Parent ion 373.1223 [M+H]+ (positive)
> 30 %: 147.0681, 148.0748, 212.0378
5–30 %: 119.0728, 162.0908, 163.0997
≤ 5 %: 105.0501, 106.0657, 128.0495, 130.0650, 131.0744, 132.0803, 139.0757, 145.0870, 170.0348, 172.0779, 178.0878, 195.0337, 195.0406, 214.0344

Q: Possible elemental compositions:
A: C13H26Cl2N4O2S (-0.9 ppm), C19H20N2O4S (+1.7 ppm), C15H30ClO2PS2 (+9.9 ppm); 129 CHNOPSFCl formulas within 10 ppm
Q: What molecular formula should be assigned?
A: C19H20N2O4S
Q: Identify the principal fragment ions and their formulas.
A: 212.0378 C9H10NO3S+, 148.0748 C9H10NO+, 147.0681 C9H9NO+
Q: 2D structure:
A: COc1ccc2c(c1)CCCN2S(=O)(=O)c1ccc2c(c1)CCC(=O)N2
Q: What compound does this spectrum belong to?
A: 6-[(6-methoxy-1,2,3,4-tetrahydroquinolin-1-yl)sulfonyl]-1,2,3,4-tetrahydroquinolin-2-one
Q: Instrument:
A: Bruker timsTOF Pro 2
Q: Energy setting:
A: 40 eV
Q: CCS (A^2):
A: 192.6
